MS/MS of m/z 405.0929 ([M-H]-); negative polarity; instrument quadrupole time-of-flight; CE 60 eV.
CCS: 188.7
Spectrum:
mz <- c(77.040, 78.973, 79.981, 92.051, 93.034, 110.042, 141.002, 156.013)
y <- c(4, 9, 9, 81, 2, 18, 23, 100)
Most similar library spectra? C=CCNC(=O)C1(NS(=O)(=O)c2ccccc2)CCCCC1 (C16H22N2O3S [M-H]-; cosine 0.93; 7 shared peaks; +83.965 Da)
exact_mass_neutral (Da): 406.0999
Possible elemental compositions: C19H19FN2O5S (+0.8 ppm), C13H22Cl2F6N2O (-2.9 ppm), C16H21Cl2FN4O3 (+6.7 ppm), C12H20Cl2N10S (+7.8 ppm), C14H17ClF2N6O4 (+8.3 ppm); 220 CHNOPSFCl formulas within 10 ppm
Which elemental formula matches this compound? C19H19FN2O5S
Which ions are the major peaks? 156.013 C6H6NO2S-, 141.002 C6H5O2S-, 110.042 C6H5FN-, 92.051 C6H6N-, 78.973 HNO2S-
Chemical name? 4-({4-[(4-fluorophenyl)carbamoyl]piperidin-1-yl}sulfonyl)benzoic acid
Assigned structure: O=C(O)c1ccc(S(=O)(=O)N2CCC(C(=O)Nc3ccc(F)cc3)CC2)cc1
